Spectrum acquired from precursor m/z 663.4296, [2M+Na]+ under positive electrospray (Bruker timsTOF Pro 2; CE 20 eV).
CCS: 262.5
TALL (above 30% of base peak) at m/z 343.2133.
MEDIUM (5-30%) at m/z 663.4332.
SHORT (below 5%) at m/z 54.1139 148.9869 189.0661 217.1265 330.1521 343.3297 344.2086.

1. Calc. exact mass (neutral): 320.2212
2. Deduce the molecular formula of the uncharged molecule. C17H28N4O2
3. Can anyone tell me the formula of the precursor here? C34H56N8NaO4+
4. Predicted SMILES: Cc1nn(C)c(C)c1OCC(=O)N1CCCC1CN1CCCC1
5. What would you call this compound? 1-{2-[(pyrrolidin-1-yl)methyl]pyrrolidin-1-yl}-2-[(1,3,5-trimethyl-1H-pyrazol-4-yl)oxy]ethan-1-one
